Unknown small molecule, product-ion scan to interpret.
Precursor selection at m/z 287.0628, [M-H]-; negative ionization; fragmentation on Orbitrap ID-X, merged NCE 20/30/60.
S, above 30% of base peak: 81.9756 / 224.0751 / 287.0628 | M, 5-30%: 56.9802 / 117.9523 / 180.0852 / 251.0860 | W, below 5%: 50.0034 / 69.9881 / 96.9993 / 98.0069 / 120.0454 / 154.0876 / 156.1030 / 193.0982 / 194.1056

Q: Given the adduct [M-H]-, what is the neutral mass? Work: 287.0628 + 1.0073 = 288.0701 Da.
26 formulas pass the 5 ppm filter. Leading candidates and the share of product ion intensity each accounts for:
C12H17ClN2O2S +0.5 ppm, 100%
C7H14F2N4O4S -1.1 ppm, 87%
C11H17N2O3PS +1.1 ppm, 95%
C8H18FN2O4PS -2.8 ppm, 91%
C10H16N4O2S2 -4.8 ppm, 62%
Fragment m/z 251.0860 (C12H15N2O2S-) is derivable from C12H17ClN2O2S only; C11H17N2O3PS lacks the atoms for it.
Note: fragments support C12H17ClN2O2S best. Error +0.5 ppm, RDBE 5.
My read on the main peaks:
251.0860 C12H15N2O2S-, loss of hydrogen chloride (ClH)
224.0751 C11H14NO2S-, loss of CH2ClN
117.9523 C3HClNS-, loss of C9H15NO2
98.0069 C4H4NS-, loss of C8H12ClNO2
81.9756 C3NS-, loss of C9H16ClNO2
Putative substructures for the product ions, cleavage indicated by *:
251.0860 *c1cnc(CN2CCC(CC)(C(=O)O)CC2)s1
117.9523 *c1ncc(Cl)s1
98.0069 *Cc1ncc(*)s1
81.9756 *c1cnc(*)s1
Thus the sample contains 1-[(5-chloro-1,3-thiazol-2-yl)methyl]-4-ethylpiperidine-4-carboxylic acid (C12H17ClN2O2S), drawn as CCC1(C(=O)O)CCN(Cc2ncc(Cl)s2)CC1.
